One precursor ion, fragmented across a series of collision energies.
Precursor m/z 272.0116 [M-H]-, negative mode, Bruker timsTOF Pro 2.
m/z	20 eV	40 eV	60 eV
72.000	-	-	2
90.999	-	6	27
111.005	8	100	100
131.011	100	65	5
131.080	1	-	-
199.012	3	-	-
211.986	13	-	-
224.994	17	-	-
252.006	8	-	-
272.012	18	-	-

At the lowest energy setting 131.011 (C6H2F3-) is the base peak; at the highest, 111.005 (C6HF2-) is.
- what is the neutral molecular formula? C10H6F3N3OS
- Any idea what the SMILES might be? Cc1nsc(NC(=O)c2c(F)ccc(F)c2F)n1
- Can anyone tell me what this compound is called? 2,3,6-trifluoro-N-(3-methyl-1,2,4-thiadiazol-5-yl)benzamide
